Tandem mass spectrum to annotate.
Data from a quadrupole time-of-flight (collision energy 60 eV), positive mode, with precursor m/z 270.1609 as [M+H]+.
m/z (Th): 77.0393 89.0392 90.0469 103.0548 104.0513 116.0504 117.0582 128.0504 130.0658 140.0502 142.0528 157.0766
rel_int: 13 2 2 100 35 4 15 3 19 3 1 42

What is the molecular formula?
C16H19N3O
What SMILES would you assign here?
O=C(NCc1ncc(-c2ccccc2)[nH]1)C1CCCC1
Compound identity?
N-[(5-phenyl-1H-imidazol-2-yl)methyl]cyclopentanecarboxamide
